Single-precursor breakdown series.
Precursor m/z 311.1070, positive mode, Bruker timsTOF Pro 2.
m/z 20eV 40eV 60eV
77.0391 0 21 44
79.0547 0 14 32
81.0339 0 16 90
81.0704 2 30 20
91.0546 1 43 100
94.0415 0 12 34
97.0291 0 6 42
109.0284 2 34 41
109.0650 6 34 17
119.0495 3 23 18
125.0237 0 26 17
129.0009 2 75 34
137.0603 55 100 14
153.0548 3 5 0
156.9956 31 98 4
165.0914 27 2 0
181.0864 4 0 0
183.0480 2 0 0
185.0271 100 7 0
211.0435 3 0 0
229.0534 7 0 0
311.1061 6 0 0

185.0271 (C8H9O3S+) is most intense at low collision energy but is overtaken by 91.0546 (C7H7+) at high collision energy.
{"adduct": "[M+H]+", "formula": "C14H18N2O4S", "smiles": "O=S(=O)(c1cc(OCC)ccc1OCC)n1ccc(C)n1"}
